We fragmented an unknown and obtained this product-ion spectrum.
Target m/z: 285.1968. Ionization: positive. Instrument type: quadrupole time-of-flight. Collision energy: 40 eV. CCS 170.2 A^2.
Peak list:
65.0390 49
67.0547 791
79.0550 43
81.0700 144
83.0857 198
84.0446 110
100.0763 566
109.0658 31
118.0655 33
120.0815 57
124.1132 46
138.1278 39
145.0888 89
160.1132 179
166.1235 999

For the [M+H]+ case the neutral comes to 285.1968 - 1.0073 = 284.1895 Da.
The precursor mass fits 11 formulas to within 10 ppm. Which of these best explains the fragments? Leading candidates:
C15H25FN2O2 -1.7 ppm, 91%
C18H24N2O +2.3 ppm, 100%
C11H21FN8 +7.8 ppm, 99%
NOTE: C18H24N2O and C11H21FN8 tie on coverage -> reporting C18H24N2O (+2.3 ppm, RDBE 8)
How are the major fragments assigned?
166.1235 C10H16NO+, loss of C8H9N
160.1132 C11H14N+, loss of C7H11NO
100.0763 C5H10NO+, loss of C13H15N
83.0857 C6H11+, loss of C12H14N2O
67.0547 C5H7+, loss of C13H18N2O
Record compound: 2-(cyclopent-2-en-1-yl)-N-[2-(2,3-dihydro-1H-indol-1-yl)propyl]acetamide [C18H24N2O] CC(CNC(=O)CC1C=CCC1)N1CCc2ccccc21
